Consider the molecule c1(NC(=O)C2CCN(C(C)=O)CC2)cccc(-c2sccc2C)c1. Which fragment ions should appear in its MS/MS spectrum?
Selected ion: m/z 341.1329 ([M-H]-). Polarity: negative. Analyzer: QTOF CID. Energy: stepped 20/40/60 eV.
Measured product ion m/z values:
341.132 : 100 / 299.122 : 71 / 188.054 : 49 / 186.038 : 6
CCS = 214.1
